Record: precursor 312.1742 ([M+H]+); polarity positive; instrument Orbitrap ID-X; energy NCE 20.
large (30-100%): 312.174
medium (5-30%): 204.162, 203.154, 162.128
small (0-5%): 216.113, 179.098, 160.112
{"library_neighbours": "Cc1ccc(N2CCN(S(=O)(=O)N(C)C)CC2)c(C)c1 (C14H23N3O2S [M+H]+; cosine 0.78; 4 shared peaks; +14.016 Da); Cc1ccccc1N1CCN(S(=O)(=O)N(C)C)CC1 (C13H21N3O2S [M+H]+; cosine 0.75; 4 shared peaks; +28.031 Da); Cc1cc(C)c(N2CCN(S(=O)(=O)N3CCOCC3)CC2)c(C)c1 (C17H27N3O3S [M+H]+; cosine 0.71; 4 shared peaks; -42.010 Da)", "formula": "C15H25N3O2S", "fragments": "204.162 C13H20N2+; 203.154 C13H19N2+; 162.128 C11H16N+", "groups": "aniline nitrogen, sulfonamide, benzene ring, piperazine", "smiles": "Cc1cc(C)c(N2CCN(S(=O)(=O)N(C)C)CC2)c(C)c1"}
